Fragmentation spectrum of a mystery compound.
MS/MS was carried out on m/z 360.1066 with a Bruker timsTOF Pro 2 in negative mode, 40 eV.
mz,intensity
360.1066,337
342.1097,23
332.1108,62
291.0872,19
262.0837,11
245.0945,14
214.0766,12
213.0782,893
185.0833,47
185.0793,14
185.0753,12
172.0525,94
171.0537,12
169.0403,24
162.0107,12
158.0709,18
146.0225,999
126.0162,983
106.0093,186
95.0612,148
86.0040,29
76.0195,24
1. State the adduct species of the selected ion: [M-H]-
2. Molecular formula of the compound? C17H14F3N5O
3. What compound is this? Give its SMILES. c1cc(C(=O)Nc2ccc(-n3nc(C)cc3C)nc2)ncc1C(F)(F)F
4. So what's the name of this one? N-[6-(3,5-dimethyl-1H-pyrazol-1-yl)pyridin-3-yl]-5-(trifluoromethyl)pyridine-2-carboxamide
